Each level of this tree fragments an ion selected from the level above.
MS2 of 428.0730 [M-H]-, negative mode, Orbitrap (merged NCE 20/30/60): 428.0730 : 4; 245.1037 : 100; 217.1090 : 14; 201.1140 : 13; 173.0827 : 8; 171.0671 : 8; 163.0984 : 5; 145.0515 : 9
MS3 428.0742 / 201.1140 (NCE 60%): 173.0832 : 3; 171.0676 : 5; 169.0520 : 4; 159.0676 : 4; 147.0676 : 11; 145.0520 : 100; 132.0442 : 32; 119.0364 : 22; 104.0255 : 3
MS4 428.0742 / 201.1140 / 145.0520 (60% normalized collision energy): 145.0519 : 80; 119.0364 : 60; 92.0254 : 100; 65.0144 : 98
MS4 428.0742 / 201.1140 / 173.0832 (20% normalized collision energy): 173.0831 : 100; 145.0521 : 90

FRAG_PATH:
C19H19BrN5O2-, minus C8H6BrNO2 gives C11H13N4-, minus C4H8 gives C7H5N4-
C19H19BrN5O2-, minus C8H6BrNO2 gives C11H13N4-, minus C2H4 gives C9H9N4-
{"formula": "C19H20BrN5O2", "smiles": "n1cnc(N2CCCC2)c(NC(=O)C2CC(=O)N(c3cccc(Br)c3)C2)c1"}
